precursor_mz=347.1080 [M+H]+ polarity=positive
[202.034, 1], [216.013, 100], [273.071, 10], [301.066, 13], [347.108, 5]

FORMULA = C14H19FN2O5S
PRECURSOR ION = C14H20FN2O5S+
RDBE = 6
GROUPS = ester, amide, aniline nitrogen, sulfonamide, benzene ring, aryl fluoride
SMILES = N(CC)(CC(=O)OCC)C(=O)c1ccc(F)c(NS(C)(=O)=O)c1
INSTRUMENT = Bruker timsTOF Pro 2
COLLISION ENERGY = 20 eV
CCS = 178.0
